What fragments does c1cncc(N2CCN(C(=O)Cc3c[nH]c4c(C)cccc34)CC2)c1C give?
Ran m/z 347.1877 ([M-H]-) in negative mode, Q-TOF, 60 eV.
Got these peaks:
strong (>30%): 106.0521 117.0453 121.0765 142.0650 144.0814
medium (5-30%): 92.0500 107.0608 119.0604 130.0533 131.0615 133.0751 143.0603 156.0814 171.0665
weak (<5%): 93.0474 129.0462 145.0773 147.0919 155.0621 174.1055
